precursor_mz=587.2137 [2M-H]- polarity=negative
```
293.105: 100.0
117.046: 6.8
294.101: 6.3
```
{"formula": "C16H14N4O2", "fragments": "293.105 C16H13N4O2-, 117.046 C7H5N2-", "smiles": "NC(=O)Cc1ccc(NC(=O)c2n[nH]c3ccccc23)cc1", "name": "N-[4-(carbamoylmethyl)phenyl]-1H-indazole-3-carboxamide", "instrument": "Bruker timsTOF Pro 2", "collision_energy": "20/40/60 eV combined"}
